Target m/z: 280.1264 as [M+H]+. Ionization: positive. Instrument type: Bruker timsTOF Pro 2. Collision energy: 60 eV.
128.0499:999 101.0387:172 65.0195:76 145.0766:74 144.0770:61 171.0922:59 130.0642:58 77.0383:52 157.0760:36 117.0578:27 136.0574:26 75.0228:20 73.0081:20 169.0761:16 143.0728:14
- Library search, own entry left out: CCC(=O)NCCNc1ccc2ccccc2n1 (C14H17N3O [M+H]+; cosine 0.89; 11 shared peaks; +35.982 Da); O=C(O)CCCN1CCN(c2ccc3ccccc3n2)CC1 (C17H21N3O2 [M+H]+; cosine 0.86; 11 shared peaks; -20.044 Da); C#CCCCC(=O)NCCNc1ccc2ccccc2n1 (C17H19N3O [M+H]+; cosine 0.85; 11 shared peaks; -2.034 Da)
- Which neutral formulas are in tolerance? C14H15F2N3O (+2.9 ppm), C12H20F2NO2P (-3.0 ppm), C13H20ClF2NO (-3.7 ppm); 20 CHNOPSFCl formulas within 10 ppm
- Which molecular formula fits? C14H15F2N3O
- Formula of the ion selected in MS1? C14H16F2N3O+
- Identify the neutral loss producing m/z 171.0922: C3H5F2NO
- Best-matching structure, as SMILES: CC(F)(F)C(=O)NCCNc1ccc2ccccc2n1
- Proposed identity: 2,2-difluoro-N-{2-[(quinolin-2-yl)amino]ethyl}propanamide
